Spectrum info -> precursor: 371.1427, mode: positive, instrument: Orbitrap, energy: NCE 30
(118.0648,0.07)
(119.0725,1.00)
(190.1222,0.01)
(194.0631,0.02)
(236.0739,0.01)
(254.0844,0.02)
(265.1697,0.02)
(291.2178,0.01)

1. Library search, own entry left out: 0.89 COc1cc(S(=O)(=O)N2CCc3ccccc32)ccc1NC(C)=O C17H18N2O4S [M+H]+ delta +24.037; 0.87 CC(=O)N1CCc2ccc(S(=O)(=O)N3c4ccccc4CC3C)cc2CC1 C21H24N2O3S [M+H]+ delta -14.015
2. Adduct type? [M+H]+
3. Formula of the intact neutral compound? C20H22N2O3S
4. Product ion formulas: 119.0725 C8H9N+, 118.0648 C8H8N+
5. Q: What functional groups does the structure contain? amide, aniline nitrogen, sulfonamide, benzene ring
6. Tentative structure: CC(=O)N1CCc2ccc(S(=O)(=O)N3CCc4ccccc43)cc2CC1
